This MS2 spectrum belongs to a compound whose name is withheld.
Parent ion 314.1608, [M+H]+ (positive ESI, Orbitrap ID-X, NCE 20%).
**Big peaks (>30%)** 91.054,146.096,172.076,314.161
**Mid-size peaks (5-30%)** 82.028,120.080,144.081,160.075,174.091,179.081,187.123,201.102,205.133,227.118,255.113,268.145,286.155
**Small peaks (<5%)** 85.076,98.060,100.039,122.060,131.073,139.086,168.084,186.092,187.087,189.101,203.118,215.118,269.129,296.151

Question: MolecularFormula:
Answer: C16H19N5O2
Question: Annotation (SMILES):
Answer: Cn1cc(C(=O)NCC2CC(=O)N(Cc3ccccc3)C2)nn1
